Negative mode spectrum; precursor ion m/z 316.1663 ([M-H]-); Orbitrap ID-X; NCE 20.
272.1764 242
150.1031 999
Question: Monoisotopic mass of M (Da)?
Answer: 317.1739
Question: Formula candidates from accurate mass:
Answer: C14H27ClF3NO (+0.8 ppm), C17H23N3O3 (-1.2 ppm), C13H27F3NO2P (+1.3 ppm), C9H25ClFN7O2 (-2.1 ppm), C11H24N7O2P (+2.1 ppm); 14 CHNOPSFCl formulas within 5 ppm
Question: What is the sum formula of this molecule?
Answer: C17H23N3O3
Question: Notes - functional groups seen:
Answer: carboxylic acid, amide, pyrimidine
Question: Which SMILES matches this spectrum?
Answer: CC(C)Cc1ncc(NC(=O)C2(C(=O)O)CC3(CCC3)C2)cn1
